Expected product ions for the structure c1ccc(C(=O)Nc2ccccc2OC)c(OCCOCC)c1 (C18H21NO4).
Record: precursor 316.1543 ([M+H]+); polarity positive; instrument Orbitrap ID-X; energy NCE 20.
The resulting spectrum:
SMALL PEAKS, up to 5% | 121.0284 [C7H5O2+]
MID-SIZE PEAKS, 5 to 30% | 193.0861 [C11H13O3+],75.0440 [C3H7O2+],119.0492 [C8H7O+],47.0128,211.0968,165.0547 [C9H9O3+]
BIG PEAKS, over 30% | 149.0598 [C9H9O2+]
